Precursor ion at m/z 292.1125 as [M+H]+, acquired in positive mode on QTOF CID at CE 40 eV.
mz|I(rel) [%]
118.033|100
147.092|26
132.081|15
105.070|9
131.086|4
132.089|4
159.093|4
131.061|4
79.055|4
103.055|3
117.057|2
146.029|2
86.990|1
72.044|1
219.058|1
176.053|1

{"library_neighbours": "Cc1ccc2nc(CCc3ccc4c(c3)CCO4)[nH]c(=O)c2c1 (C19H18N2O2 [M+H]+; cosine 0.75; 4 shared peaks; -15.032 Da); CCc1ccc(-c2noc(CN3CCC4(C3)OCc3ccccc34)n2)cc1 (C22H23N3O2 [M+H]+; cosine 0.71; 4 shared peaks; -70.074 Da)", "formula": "C14H17N3O2S", "fragments": "147.092 C9H11N2+; 118.033 C4H8NOS+; 105.070 C8H9+", "smiles": "CCc1ccc(-c2noc(CSCC(=O)NC)n2)cc1", "name": "2-({[3-(4-ethylphenyl)-1,2,4-oxadiazol-5-yl]methyl}sulfanyl)-N-methylacetamide"}
